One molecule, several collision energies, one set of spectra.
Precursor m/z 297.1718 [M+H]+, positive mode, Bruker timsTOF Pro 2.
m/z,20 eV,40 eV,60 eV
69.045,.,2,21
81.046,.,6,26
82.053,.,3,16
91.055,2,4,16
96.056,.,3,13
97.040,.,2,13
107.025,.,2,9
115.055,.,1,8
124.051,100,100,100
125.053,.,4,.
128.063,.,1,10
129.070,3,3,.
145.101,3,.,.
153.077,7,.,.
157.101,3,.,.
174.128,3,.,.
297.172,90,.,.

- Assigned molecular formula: C17H20N4O
- Putative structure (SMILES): Cn1cc(NC(=O)N2CC3(CCC3)C2c2ccccc2)cn1
